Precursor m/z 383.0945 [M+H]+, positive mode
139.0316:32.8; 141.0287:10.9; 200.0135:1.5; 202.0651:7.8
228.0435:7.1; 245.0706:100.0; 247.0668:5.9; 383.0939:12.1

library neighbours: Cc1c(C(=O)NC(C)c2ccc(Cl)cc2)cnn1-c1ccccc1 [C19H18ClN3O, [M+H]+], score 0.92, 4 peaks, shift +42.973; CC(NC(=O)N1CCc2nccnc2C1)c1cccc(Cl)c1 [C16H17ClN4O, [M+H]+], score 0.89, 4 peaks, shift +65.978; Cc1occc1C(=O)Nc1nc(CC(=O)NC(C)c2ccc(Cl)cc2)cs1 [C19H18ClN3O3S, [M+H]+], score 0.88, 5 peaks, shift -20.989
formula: C16H19ClN4O3S
precursor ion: C16H20ClN4O3S+
fragments: 228.0435 C8H10N3O3S+; 139.0316 C8H8Cl+
smiles: CC(NC(=O)Nc1ccc(S(=O)(=O)N(C)C)cn1)c1cccc(Cl)c1
instrument: Bruker timsTOF Pro 2
collision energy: 20 eV
ccs: 192.3
